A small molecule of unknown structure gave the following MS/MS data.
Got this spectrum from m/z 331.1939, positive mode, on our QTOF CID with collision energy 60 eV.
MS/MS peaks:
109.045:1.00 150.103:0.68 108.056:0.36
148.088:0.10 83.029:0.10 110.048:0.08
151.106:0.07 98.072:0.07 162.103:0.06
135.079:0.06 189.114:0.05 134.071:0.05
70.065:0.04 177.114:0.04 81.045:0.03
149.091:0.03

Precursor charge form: [M+H]+
Provide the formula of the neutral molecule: C18H23FN4O
Give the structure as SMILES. CC(Cc1ccccc1F)NC1CCCN(c2ccn(C)n2)C1=O
